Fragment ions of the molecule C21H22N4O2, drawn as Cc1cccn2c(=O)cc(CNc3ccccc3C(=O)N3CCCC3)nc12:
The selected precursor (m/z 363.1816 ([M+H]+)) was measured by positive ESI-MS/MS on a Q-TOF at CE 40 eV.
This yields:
Abundant [above 30% of base peak] at m/z 173.072 [C10H9N2O+], 292.108 [C17H14N3O2+].
Less abundant [5-30%] at m/z 120.045 [C7H6NO+], 145.077 [C9H9N2+], 236.119 [C15H14N3+], 246.103 [C16H12N3+], 248.119 [C16H14N3+], 250.098 [C15H12N3O+], 264.113 [C16H14N3O+], 274.098 [C17H12N3O+].
Low abundance [below 5%] at m/z 92.050 [C6H6N+], 119.061 [C7H7N2+], 133.077 [C8H9N2+], 159.056 [C9H7N2O+], 171.056 [C10H7N2O+], 235.111.
CCS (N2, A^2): 183.1
